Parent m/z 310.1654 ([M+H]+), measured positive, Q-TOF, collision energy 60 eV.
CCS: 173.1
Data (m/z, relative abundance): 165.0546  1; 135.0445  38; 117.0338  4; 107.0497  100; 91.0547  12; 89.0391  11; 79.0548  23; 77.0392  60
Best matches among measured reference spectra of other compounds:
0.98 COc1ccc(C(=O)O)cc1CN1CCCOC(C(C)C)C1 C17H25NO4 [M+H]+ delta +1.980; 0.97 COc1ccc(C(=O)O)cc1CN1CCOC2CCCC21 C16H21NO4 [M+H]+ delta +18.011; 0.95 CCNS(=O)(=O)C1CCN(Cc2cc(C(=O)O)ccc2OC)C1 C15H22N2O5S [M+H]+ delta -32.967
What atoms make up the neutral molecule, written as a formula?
C16H23NO5
Key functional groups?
carboxylic acid; methoxy; tertiary amine; benzene ring; morpholine
Any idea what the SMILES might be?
COCC1CN(Cc2cc(C(=O)O)ccc2OC)CC(C)O1
Compound:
4-methoxy-3-{[2-(methoxymethyl)-6-methylmorpholin-4-yl]methyl}benzoic acid
